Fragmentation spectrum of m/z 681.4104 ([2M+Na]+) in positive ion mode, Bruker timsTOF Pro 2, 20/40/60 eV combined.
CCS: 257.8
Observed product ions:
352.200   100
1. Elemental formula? C19H27N3O2
2. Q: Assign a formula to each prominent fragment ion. 352.200 C19H27N3NaO2+
